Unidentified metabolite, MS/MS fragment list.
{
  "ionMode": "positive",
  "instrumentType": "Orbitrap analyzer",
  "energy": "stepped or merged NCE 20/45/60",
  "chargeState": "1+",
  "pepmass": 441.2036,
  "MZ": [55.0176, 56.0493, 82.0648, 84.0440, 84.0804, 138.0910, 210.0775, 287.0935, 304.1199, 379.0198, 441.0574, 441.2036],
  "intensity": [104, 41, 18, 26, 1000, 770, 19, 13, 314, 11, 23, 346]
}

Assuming [M+H]+, subtracting the adduct gives 441.2036 - 1.0073 = 440.1963 Da for the neutral.
Candidates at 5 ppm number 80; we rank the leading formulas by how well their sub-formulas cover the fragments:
C25H24N6O2 +0.6 ppm, 100%
C21H29FN2O7 +1.0 ppm, 100%
C18H30F2N2O8 -1.6 ppm, 100%
Tie-break: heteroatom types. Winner C25H24N6O2 (+0.6 ppm, RDBE 17); runner-up C21H29FN2O7 needs more element kinds.
So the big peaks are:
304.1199 C17H14N5O+, loss of C8H11NO
138.0910 C8H12NO+, loss of C17H13N5O
84.0804 C5H10N+, loss of C20H15N5O2; tetrahydropyridinium (piperidine type)
56.0493 C3H6N+, loss of C22H19N5O2
55.0176 C3H3O+, loss of C22H22N6O
Structural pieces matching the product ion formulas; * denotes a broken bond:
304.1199 *n1nc(-c2ccc(Oc3ccccc3)cc2)c2c(N)ncnc21
138.0910 *C1CCCN(C(=O)C=C)C1
84.0804 *C1CCCN(*)C1
55.0176 *C(=O)C=C
So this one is Ibrutinib, C25H24N6O2, with SMILES c12c(N)ncnc1n(C1CCCN(C(=O)C=C)C1)nc2-c1ccc(Oc2ccccc2)cc1.
What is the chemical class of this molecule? Diphenylethers
